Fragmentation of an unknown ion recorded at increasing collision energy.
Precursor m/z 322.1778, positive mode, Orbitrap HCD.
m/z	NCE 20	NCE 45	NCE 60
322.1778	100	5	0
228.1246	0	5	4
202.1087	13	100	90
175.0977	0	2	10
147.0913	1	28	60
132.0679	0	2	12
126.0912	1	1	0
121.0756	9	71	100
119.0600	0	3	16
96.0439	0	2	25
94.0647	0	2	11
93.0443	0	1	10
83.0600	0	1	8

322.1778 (C17H20N7+) dominates at low energy and 121.0756 (C7H9N2+) at high energy.
1. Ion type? [M+H]+
2. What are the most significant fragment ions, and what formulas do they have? 202.1087 C10H12N5+; 147.0913 C9H11N2+; 132.0679 C8H8N2+; 121.0756 C7H9N2+; 119.0600 C7H7N2+
3. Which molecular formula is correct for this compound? C17H19N7
4. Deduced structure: Cc1cnn(-c2cc(N3CCN(c4ccccn4)CC3)ncn2)c1
